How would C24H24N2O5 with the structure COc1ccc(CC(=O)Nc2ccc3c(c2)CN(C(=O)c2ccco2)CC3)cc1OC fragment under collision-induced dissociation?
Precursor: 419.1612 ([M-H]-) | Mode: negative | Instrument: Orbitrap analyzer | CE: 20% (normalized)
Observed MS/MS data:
mz = [136.0526,151.0763,267.0770,419.1619];
rel = [45,4,10,100];
ann = ["C8H8O2-","C9H11O2-","C15H11N2O3-","C24H23N2O5-"]
